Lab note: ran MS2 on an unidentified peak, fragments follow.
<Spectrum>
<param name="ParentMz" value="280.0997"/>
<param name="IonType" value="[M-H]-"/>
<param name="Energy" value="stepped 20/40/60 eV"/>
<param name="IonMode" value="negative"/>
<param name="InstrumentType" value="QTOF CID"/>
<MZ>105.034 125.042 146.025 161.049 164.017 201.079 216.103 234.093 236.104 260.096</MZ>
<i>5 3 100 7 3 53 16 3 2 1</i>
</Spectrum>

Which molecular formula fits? C14H16FNO4. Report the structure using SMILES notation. COc1ccc(C(=O)N(CC(=O)O)CC2CC2)c(F)c1. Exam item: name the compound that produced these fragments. 2-[N-(cyclopropylmethyl)-1-(2-fluoro-4-methoxyphenyl)formamido]acetic acid.
